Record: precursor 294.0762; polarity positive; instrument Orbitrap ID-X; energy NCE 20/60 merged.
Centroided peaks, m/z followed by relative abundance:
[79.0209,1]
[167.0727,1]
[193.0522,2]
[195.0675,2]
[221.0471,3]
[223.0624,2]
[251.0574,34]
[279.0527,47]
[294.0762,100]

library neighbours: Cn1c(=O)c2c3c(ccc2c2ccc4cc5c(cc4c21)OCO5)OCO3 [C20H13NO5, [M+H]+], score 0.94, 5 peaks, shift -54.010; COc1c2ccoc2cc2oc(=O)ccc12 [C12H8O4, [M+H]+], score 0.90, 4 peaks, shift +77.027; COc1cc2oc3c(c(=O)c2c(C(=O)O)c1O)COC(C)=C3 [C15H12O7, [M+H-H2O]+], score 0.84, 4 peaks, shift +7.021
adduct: [M+H]+
candidate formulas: C17H11NO4 (+0.4 ppm), C10H11N7O2S (-1.9 ppm), C8H17ClFNO7 (+4.0 ppm), C7H17FNO8P (+4.6 ppm); 22 CHNOPSFCl formulas within 5 ppm
formula: C17H11NO4
class: Alkaloids and derivatives > Aristolactams
np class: Alkaloids > Tyrosine alkaloids > Aporphine alkaloids
smiles: COc1cccc2c1cc1c3c(cc4c(c32)OCO4)C(=O)N1
name: Aristololactam
